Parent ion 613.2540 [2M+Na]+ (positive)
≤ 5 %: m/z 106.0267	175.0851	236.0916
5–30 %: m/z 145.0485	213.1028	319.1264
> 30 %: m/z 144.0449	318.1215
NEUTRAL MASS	295.1321
FORMULA	C17H17N3O2
RDBE	11
SMILES	O=C(c1cc2ccccc2[nH]1)N1CCCC1c1cc(C)on1
INSTRUMENT	Bruker timsTOF Pro 2
COLLISION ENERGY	60 eV
CCS	230.6
